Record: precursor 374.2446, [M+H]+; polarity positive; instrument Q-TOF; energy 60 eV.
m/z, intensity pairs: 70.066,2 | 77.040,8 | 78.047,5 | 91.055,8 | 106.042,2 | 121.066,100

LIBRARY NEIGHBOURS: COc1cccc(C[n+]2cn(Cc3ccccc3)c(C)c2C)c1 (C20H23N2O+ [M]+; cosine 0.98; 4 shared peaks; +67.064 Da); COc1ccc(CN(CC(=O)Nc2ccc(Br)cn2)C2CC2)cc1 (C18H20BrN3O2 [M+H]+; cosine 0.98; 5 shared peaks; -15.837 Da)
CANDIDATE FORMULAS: C21H31N3O3 (+2.1 ppm), C18H35N3O3S (-6.9 ppm), C17H27N9O (+9.3 ppm); 29 CHNOPSFCl formulas within 10 ppm
FORMULA: C21H31N3O3
DIAGNOSTIC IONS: 121.066 = methoxybenzyl, 91.055 = benzyl/tropylium, 77.040 = phenyl, 70.066 = pyrrolinium (proline/pyrrolidine immonium)
SMILES: COc1ccc(CN2CCN(C(=O)C3CCCN3C(=O)C(C)C)CC2)cc1
